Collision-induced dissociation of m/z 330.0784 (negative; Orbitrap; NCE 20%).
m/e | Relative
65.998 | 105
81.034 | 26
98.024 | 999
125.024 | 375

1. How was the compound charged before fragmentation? [M-H]-
2. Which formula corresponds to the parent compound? C17H14FNO5
3. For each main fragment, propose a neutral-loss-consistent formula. 125.024 C6H5O3-; 98.024 C4H4NO2-; 65.998 C3NO-
4. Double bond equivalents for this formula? 11
5. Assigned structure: COC(=O)C1=C(N)Oc2cc(C)oc(=O)c2C1c1ccccc1F
